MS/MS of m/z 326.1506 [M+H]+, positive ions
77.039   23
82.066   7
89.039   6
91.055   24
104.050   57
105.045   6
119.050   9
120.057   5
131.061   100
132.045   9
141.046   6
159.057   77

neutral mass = 325.1426
candidate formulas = C18H19N3O3 (+2.1 ppm), C10H20F5N3O3 (+2.6 ppm), C9H24N7O2PS (-5.1 ppm), C13H28ClN3S2 (+6.2 ppm), C12H24ClN3O5 (+8.8 ppm); 38 CHNOPSFCl formulas within 10 ppm
formula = C18H19N3O3
rdbe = 11
smiles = c1(Cc2c(CC)noc2CC)nc(-c2ccc3c(c2)CCO3)no1
instrument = Bruker timsTOF Pro 2
collision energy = 60 eV
ccs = 186.0
